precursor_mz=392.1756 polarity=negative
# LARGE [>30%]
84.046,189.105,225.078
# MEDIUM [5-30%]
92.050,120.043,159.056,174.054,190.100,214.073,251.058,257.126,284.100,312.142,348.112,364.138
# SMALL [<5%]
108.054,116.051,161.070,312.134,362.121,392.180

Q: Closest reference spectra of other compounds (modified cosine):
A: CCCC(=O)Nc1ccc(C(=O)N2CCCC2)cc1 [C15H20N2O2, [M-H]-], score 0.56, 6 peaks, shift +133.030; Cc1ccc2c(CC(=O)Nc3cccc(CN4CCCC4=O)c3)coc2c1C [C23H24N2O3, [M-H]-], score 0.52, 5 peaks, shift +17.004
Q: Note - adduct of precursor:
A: [M-H]-
Q: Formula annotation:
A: C20H28ClN3O3
Q: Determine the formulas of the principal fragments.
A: 348.112 C17H19ClN3O3-; 257.126 C15H17N2O2-; 251.058 C12H12ClN2O2-; 225.078 C11H14ClN2O-; 159.056 C9H7N2O-; 92.050 C6H6N-; 84.046 C4H6NO-
Q: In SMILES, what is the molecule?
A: c1cc(C(=O)N(CC)CC)c(Cl)cc1NC(=O)C(C(C)C)N1CCCC1=O
Q: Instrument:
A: Bruker timsTOF Pro 2
Q: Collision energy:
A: 60 eV
Q: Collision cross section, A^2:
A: 203.7
